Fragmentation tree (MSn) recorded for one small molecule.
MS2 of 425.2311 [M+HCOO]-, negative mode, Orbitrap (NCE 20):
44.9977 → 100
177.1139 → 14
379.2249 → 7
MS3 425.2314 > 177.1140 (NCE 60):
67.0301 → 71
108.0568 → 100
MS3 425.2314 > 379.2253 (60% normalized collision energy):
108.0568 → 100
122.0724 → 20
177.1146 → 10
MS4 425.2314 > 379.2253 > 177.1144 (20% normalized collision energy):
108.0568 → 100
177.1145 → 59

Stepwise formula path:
C22H29N6O3- -(C13H16N2O3)-> C9H13N4-
C22H29N6O3- -(CH2O2)-> C21H27N6O- -(C12H14N2O)-> C9H13N4-
Question: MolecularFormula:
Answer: C21H28N6O
Question: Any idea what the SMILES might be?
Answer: Cc1nccc(N2CCN(C(=O)NC3CCCN(c4ccccc4)C3)CC2)n1
